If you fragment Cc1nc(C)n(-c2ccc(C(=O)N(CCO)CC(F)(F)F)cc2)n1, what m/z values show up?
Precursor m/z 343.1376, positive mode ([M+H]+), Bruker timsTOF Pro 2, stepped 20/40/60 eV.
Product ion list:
92.051 3
131.058 4
172.088 2
173.096 20
200.082 2
218.094 91
229.109 3
299.113 5
343.139 100
CCS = 184.7
